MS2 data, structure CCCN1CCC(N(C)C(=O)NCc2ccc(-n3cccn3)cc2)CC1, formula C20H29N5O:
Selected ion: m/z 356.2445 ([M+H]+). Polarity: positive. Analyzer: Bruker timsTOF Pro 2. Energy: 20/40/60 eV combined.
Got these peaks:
84.0821/6 (C5H10N+)
98.0975/4 (C6H12N+)
124.1129/3 (C8H14N+)
126.1288/100 (C8H16N+)
157.0770/14 (C10H9N2+)
157.1705/74 (C9H21N2+)
356.2450/46 (C20H30N5O+)
